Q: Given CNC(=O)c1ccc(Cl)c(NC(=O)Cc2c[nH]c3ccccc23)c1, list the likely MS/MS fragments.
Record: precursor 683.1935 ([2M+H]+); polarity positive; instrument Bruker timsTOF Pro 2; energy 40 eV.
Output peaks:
130.0650	43	C9H8N+
185.0478	5	C8H10ClN2O+
276.0785	8
283.0627	11	C16H12ClN2O+
311.0583	100	C17H12ClN2O2+
342.0996	74	C18H17ClN3O2+
